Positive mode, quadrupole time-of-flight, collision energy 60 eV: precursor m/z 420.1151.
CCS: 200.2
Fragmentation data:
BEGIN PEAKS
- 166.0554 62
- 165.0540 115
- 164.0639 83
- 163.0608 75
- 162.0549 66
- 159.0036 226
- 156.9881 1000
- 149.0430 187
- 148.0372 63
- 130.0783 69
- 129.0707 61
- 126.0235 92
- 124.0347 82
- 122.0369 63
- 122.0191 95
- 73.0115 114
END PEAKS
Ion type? [M+H]+
What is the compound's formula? C20H22ClN3O3S
Give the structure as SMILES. COc1cccc(-c2nnc(NCc3c(Cl)cccc3SC(C)C)o2)c1OC
